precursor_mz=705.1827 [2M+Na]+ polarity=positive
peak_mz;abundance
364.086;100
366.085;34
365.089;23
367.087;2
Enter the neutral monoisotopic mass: 341.0965
What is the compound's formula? C15H20ClN3O2S
State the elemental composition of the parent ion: C30H40Cl2N6NaO4S2+
Instrument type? Bruker timsTOF Pro 2
Energy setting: 20 eV
Collision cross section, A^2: 247.9
